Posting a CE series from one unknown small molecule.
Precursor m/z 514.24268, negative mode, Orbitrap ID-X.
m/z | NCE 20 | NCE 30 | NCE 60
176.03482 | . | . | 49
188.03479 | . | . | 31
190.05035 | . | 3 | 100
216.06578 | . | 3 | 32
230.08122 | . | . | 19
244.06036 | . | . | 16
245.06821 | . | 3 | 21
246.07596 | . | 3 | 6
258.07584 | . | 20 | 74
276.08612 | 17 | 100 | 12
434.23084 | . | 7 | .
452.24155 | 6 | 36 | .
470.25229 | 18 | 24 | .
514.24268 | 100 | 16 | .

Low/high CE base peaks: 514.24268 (C28H36NO8-) / 190.05035 (C10H8NO3-).
Q: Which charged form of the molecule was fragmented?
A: [M-H]-
Q: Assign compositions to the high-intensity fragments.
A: 470.25229 C27H36NO6-, 452.24155 C27H34NO5-, 276.08612 C14H14NO5-, 258.07584 C14H12NO4-, 244.06036 C13H10NO4-, 230.08122 C13H12NO3-, 216.06578 C12H10NO3-, 190.05035 C10H8NO3-
Q: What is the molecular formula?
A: C28H37NO8
Q: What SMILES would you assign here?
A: CC(C)=CCCC(C)=CCCC1(C)Oc2c(c(O)cc3c2CN(C(CCC(=O)O)C(=O)O)C3=O)CC1O
